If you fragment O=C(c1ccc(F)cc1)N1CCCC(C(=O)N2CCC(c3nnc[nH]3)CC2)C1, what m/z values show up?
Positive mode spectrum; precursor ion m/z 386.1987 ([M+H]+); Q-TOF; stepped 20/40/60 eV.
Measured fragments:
peaks = [(95.030, 169, "C6H4F+"), (123.025, 999, "C7H4FO+"), (151.099, 25), (153.114, 138), (206.098, 113, "C12H13FNO+"), (234.093, 206, "C13H13FNO2+"), (386.199, 682, "C20H25FN5O2+")]
CCS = 188.9
